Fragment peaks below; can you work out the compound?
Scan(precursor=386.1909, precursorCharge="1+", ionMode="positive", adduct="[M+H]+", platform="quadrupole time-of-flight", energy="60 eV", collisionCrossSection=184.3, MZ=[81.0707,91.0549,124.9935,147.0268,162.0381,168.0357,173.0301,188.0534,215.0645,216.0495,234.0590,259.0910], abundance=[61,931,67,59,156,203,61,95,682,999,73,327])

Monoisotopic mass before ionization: 385.1824
Identify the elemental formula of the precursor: C21H28N3O2S+
Major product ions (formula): 216.0495 C12H10NOS+, 215.0645 C12H11N2S+, 91.0549 C7H7+
What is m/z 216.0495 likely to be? C12H10NOS+
Lost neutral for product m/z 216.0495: C9H18N2O
Telltale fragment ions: 91.0549 = benzyl/tropylium
Suggest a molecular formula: C21H27N3O2S
Ring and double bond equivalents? 10
Q: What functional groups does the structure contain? amide, secondary amine, benzene ring, thiazole
Structure, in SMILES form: s1cc(C(=O)N2CCNCCC23CCOCC3)nc1CCc1ccccc1
